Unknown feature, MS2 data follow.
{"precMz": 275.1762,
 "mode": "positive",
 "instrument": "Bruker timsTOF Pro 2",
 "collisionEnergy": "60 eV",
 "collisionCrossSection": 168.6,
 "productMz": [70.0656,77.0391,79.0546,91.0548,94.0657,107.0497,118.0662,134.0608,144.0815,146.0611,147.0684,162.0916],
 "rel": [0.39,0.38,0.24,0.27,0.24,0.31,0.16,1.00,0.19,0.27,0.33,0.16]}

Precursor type [M+H]+; M(neutral) = 275.1762 - 1.0073 = 274.1689 Da.
10 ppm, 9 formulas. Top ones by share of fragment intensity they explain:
C9H22N8S +0.4 ppm, 45%
C13H23FN2O3 -1.3 ppm, 26%
C16H22N2O2 +2.9 ppm, 100%
C11H23ClN6 +6.0 ppm, 75%
C9H19FN8O +8.5 ppm, 68%
Record: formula C16H22N2O2; mass accuracy +2.9 ppm; RDBE 7; chosen by fragment support.
Explaining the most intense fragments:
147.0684 C9H9NO+, loss of C7H14NO
134.0608 C8H8NO+, loss of C8H15NO
107.0497 C7H7O+, loss of C9H16N2O
77.0391 C6H5+, loss of C10H18N2O2; phenyl
70.0656 C4H8N+, loss of C12H15NO2
The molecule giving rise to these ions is O1c2cc(C)ccc2N(C(=O)CC2(N)CCC2)CC1C (C16H22N2O2).
